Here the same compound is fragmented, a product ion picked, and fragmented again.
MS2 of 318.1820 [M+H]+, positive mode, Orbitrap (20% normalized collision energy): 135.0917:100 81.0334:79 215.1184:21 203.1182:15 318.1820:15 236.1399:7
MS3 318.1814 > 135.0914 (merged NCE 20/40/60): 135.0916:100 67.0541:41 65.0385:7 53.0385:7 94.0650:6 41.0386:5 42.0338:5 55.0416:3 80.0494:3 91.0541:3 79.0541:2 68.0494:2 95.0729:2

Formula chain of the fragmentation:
C17H24N3O3+ -(C9H13NO3)-> C8H11N2+
{"formula": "C17H23N3O3", "smiles": "CCOCC(=O)N(Cc1ccco1)Cc1nn(C)c2c1CCC2"}
